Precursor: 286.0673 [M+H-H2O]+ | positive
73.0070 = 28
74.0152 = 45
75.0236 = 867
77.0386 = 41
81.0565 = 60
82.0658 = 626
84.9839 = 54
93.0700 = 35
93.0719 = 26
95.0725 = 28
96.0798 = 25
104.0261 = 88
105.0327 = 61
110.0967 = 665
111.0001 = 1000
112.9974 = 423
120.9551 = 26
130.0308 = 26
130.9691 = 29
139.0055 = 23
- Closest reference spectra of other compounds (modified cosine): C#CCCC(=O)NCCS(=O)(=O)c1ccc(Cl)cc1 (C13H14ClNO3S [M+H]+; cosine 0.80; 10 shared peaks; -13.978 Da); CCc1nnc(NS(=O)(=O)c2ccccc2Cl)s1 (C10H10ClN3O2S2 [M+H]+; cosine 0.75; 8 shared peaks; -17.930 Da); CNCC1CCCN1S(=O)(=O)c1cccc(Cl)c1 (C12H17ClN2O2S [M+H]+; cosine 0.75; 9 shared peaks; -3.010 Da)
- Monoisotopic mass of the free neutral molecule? 303.0696
- From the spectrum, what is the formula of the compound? C13H18ClNO3S
- Determine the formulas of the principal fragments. 111.0001 C6H4Cl+, 110.0967 C7H12N+, 75.0236 C6H3+
- Characteristic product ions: 77.0386 = phenyl
- Structural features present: alcohol; sulfonamide; benzene ring; piperidine; aryl chloride
- Assigned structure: CC(O)C1CCCCN1S(=O)(=O)c1cccc(Cl)c1
- Instrument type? Bruker timsTOF Pro 2
- Collision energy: 60 eV
- Collision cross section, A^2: 157.7
